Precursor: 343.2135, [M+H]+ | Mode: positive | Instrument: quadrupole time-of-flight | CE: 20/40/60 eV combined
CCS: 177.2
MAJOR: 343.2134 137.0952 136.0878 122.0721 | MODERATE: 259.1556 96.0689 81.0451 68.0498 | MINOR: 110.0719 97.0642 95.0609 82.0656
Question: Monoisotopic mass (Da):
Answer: 342.2056
Question: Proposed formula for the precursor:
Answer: C19H27N4O2+
Question: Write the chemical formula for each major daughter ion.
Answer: 259.1556 C14H19N4O+, 136.0878 C7H10N3+, 122.0721 C6H8N3+, 81.0451 C4H5N2+, 68.0498 C4H6N+
Question: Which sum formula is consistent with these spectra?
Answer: C19H26N4O2
Question: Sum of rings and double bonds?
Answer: 9
Question: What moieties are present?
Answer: amide, benzene ring
Question: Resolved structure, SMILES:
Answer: CN(C(=O)C(C)(C)C)c1ccc(OCc2nnc(C3CC3)n2C)cc1
Question: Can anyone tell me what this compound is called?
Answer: N-{4-[(5-cyclopropyl-4-methyl-4H-1,2,4-triazol-3-yl)methoxy]phenyl}-N,2,2-trimethylpropanamide
